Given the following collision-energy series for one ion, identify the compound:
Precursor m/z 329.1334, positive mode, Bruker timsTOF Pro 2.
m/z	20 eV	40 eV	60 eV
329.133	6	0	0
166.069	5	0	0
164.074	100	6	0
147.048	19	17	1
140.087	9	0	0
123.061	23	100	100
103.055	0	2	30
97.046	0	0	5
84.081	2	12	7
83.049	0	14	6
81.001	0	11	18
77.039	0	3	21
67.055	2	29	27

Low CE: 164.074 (C6H14NO2S+) most intense. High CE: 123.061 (C8H8F+) most intense.
- Precursor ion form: [M+H]+
- Major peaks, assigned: 164.074 C6H14NO2S+; 147.048 C6H11O2S+; 123.061 C8H8F+; 103.055 C8H7+; 84.081 C5H10N+; 83.049 C5H7O+; 81.001 CH5O2S+; 77.039 C6H5+
- Which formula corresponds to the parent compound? C15H21FN2O3S
- Suggested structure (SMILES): Cc1ccc(CNC(=O)NCC2(CS(C)(=O)=O)CC2)cc1F
- Name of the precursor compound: 1-[(3-fluoro-4-methylphenyl)methyl]-3-{[1-(methanesulfonylmethyl)cyclopropyl]methyl}urea
